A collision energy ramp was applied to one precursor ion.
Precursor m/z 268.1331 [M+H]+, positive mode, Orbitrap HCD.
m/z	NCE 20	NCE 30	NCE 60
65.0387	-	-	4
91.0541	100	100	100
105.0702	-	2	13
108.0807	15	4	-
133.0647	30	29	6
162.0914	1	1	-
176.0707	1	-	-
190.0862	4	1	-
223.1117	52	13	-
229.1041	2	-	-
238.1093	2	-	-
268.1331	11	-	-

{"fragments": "223.1117 C16H15O+, 133.0647 C9H9O+, 108.0807 C7H10N+, 105.0702 C8H9+, 91.0541 C7H7+", "formula": "C17H17NO2", "smiles": "O=C(NCc1ccccc1)C1CCOc2ccccc21"}
